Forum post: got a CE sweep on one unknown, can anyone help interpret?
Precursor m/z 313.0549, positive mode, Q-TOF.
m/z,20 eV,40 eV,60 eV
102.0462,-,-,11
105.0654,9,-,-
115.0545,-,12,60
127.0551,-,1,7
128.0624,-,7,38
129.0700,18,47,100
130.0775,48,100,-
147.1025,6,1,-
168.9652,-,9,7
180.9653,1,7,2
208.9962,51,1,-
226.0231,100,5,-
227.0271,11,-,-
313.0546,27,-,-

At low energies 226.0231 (C10H13BrN+) dominates the spectrum; 129.0700 (C10H9+) does so at high energies.
Question: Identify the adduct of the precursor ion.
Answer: [M+H]+
Question: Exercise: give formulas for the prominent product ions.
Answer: 226.0231 C10H13BrN+; 208.9962 C10H10Br+; 130.0775 C10H10+; 129.0700 C10H9+; 128.0624 C10H8+; 115.0545 C9H7+
Question: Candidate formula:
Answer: C13H17BrN2O2
Question: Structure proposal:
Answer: NC(CO)C(=O)NCC1(c2ccccc2Br)CC1
